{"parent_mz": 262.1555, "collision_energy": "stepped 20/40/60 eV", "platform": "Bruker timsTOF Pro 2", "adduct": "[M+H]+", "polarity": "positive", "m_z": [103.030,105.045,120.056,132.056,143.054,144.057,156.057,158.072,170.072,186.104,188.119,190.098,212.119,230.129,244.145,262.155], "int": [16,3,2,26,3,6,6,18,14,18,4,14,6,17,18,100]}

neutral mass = 261.1477
formula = C14H19N3O2
rdbe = 7
smiles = COCC1CN(c2cc(C#N)ccn2)CC(C)(C)O1
